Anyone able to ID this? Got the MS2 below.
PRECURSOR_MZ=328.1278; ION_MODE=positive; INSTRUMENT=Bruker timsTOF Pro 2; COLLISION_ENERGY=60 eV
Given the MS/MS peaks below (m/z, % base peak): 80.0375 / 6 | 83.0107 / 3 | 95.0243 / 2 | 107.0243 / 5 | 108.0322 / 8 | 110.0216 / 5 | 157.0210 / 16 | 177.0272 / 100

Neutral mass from [M+H]+: 328.1278 - 1.0073 = 327.1205 Da.
Formula: C15H16F3N3O2, +3.2 ppm, RDBE 8 (one of 51 candidates at 10 ppm).
What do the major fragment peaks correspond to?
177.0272 C6H4F3N2O+, loss of C9H13NO
157.0210 C6H3F2N2O+, loss of C9H14FNO
108.0322 C5H4N2O+, loss of C10H13F3NO
107.0243 C5H3N2O+, loss of C10H14F3NO
Top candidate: N-(3-ethoxy-4-methylphenyl)-1-(2,2,2-trifluoroethyl)-1H-pyrazole-4-carboxamide, C15H16F3N3O2, SMILES CCOc1cc(NC(=O)c2cnn(CC(F)(F)F)c2)ccc1C
